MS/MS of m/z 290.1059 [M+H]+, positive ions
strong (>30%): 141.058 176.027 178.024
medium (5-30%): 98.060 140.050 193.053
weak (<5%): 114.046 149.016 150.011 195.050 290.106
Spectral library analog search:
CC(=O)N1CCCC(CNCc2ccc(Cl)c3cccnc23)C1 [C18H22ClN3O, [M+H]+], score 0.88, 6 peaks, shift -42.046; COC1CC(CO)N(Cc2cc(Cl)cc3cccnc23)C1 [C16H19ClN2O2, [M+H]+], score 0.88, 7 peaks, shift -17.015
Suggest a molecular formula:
C15H16ClN3O
Which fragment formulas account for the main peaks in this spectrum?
193.053 C10H10ClN2+; 176.027 C10H7ClN+; 141.058 C10H7N+; 140.050 C10H6N+; 98.060 C5H8NO+
Interpret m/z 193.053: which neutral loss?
C5H7NO
Compound:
4-{[(5-chloroquinolin-8-yl)methyl]amino}-1-methylpyrrolidin-2-one
Resolved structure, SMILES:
CN1CC(NCc2ccc(Cl)c3cccnc23)CC1=O
Instrument:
Bruker timsTOF Pro 2
Collision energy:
stepped 20/40/60 eV
CCS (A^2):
161.5
